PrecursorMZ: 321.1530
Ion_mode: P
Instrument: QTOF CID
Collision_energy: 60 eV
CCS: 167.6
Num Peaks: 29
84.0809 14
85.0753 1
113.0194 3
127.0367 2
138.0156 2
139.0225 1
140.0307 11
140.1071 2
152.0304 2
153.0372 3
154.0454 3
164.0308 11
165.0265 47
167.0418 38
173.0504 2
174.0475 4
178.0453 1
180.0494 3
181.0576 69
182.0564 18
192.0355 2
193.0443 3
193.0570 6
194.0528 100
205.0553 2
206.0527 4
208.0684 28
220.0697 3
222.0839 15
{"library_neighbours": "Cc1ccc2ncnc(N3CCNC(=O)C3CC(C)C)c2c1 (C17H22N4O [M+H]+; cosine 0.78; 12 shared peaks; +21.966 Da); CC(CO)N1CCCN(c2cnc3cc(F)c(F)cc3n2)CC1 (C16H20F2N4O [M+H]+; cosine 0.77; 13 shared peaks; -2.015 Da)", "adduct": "[M+H]+", "formula": "C16H18F2N4O", "rdbe": "9", "smiles": "c1nc(N2CCCN(C(=O)CC)CC2)c2cc(F)c(F)cc2n1"}
